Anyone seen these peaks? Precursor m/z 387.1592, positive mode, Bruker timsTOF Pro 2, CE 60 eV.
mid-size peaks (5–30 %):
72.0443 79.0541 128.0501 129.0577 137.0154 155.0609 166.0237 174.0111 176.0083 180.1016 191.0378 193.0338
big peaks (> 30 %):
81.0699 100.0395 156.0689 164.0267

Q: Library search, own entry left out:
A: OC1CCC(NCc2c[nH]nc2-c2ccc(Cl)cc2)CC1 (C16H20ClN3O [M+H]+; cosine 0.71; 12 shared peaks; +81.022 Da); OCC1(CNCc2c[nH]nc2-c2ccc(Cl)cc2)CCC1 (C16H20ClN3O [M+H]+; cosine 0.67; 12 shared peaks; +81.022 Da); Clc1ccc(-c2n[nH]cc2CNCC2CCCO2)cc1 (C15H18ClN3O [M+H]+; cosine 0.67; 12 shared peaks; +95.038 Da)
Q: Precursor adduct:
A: [M+H]+
Q: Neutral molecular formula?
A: C20H23ClN4O2
Q: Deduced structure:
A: O=C1CCC(=O)N1C1CCC(NCc2c[nH]nc2-c2cccc(Cl)c2)CC1
